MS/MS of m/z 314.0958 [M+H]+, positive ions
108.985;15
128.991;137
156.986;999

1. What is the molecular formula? C15H17ClFNO3
2. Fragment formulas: 156.986 C7H3ClFO+, 128.991 C6H3ClF+
3. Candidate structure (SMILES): O=C(O)CCC1CCCCN1C(=O)c1cc(Cl)ccc1F
4. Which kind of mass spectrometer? Bruker timsTOF Pro 2
5. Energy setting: 40 eV
6. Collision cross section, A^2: 166.9
